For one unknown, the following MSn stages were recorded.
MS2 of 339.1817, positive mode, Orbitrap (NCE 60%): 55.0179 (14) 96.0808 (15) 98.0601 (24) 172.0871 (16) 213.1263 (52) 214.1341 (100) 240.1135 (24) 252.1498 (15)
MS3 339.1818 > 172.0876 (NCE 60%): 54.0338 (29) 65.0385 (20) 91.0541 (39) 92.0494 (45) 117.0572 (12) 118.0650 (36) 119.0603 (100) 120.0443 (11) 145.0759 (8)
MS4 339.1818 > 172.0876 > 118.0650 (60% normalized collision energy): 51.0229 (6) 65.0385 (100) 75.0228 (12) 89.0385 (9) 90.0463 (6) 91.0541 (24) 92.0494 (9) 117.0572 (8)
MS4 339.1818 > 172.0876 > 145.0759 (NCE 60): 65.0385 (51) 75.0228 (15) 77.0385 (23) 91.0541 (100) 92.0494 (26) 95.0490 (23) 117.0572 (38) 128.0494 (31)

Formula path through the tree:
C19H23N4O2+ -(C9H13NO2)-> C10H10N3+ -(C2H2N2)-> C8H8N+
C19H23N4O2+ -(C9H13NO2)-> C10H10N3+ -(CHN)-> C9H9N2+
ADDUCT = [M+H]+
FORMULA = C19H22N4O2
SMILES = N(C(=O)C1CCCC(=O)N1)c1ccc(-c2ncc3n2CCCC3)cc1
